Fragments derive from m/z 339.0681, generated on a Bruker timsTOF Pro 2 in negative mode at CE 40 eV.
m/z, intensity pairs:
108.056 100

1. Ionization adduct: [M-H]-
2. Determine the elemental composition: C14H17ClN4O2S
3. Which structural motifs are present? sulfonamide; benzene ring; aryl chloride
4. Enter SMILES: Cc1cccc(Cl)c1S(=O)(=O)NCCn1cnnc1C1CC1
